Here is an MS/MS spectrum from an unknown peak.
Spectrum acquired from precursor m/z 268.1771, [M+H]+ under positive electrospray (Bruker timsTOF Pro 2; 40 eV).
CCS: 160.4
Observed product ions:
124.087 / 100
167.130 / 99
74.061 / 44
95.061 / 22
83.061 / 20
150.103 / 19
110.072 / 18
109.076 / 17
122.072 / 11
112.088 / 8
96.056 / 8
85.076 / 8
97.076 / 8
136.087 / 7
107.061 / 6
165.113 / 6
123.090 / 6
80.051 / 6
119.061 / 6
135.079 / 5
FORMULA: C12H21N5O2
SMILES: COCC(N)C(=O)N1CCN(c2cnn(C)c2)CC1
